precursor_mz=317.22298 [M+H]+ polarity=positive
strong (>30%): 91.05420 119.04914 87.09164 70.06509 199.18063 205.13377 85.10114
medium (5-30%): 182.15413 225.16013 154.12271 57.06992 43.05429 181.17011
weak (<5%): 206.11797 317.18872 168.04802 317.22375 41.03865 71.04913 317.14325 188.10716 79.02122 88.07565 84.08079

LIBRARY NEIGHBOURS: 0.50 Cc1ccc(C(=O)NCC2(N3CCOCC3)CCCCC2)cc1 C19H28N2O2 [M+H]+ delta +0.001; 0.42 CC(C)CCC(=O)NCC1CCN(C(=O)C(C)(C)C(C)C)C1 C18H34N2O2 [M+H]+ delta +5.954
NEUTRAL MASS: 316.2151
FORMULA: C19H28N2O2
FRAGMENTS: 199.18063 C11H23N2O+; 119.04914 C8H7O+; 91.05420 C7H7+; 87.09164 C4H11N2+; 70.06509 C4H8N+
GROUPS: amide, pyrrolidine
SMILES: CC(C)CC(C)C(=O)NC1CCN(C(=O)C2C=CC=CC=C2)C1
INSTRUMENT: Orbitrap ID-X
COLLISION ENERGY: 30% (normalized)
